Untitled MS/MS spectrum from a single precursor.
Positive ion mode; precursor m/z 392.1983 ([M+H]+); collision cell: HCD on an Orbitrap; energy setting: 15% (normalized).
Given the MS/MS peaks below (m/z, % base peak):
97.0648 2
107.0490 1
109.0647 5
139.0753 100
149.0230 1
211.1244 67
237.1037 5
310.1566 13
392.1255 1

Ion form [M+H]+; neutral M computed as 392.1983 - 1.0073 = 391.1910.
Taking C20H26FN3O4 from the 39 candidates at 5 ppm (+0.7 ppm error, RDBE 9).
Can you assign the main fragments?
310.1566 C15H21FN3O3+, loss of C5H6O
237.1037 C12H14FN2O2+, loss of C8H13NO2
211.1244 C11H16FN2O+, loss of C9H11NO3
139.0753 C8H11O2+, loss of C12H16FN3O2
109.0647 C7H9O+, loss of C13H18FN3O3
Rough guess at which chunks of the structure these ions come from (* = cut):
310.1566 *C(COC)NC(=O)N1CCN(c2ccc(F)c(OC)c2)CC1
237.1037 *C(=O)N1CCN(c2ccc(F)c(OC)c2)CC1
211.1244 *N1CCN(c2ccc(F)c(OC)c2)CC1
139.0753 *C(COC)c1ccc(C)o1
Solution: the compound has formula C20H26FN3O4 and SMILES c1(C)ccc(C(COC)NC(=O)N2CCN(c3ccc(F)c(OC)c3)CC2)o1.
